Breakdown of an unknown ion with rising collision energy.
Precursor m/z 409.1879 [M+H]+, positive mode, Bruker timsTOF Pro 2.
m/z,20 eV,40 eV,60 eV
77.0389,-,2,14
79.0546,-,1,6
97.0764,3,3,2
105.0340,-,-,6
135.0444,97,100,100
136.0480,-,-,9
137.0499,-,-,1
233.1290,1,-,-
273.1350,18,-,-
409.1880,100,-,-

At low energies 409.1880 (C22H25N4O4+) dominates the spectrum; 135.0444 (C8H7O2+) does so at high energies.
Q: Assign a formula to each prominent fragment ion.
273.1350 C14H17N4O2+; 135.0444 C8H7O2+; 77.0389 C6H5+
So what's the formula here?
C22H24N4O4
Assigned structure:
O=C1CN(C(=O)CN2CCN(Cc3ccc4c(c3)OCO4)CC2)c2ccccc2N1
